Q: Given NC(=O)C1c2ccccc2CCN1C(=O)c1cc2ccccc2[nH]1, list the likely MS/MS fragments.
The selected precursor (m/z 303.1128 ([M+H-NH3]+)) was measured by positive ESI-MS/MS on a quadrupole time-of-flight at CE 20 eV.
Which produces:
132.081;100% [C9H10N+]
144.045;23% [C9H6NO+]
275.118;38% [C18H15N2O+]
Collision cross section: 174.8
